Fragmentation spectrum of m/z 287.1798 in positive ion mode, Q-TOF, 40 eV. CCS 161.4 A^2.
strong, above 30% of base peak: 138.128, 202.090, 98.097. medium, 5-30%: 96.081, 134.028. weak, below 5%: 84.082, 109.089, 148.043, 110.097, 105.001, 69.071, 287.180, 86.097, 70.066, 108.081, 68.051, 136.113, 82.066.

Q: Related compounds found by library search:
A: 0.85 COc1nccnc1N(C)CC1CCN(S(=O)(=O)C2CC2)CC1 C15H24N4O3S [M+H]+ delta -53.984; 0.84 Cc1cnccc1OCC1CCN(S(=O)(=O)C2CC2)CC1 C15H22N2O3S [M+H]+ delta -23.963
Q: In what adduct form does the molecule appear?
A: [M+H]+
Q: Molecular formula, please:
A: C14H26N2O2S
Q: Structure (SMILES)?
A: O=S(=O)(C1CC1)N1CCC(CN2CCCCC2)CC1
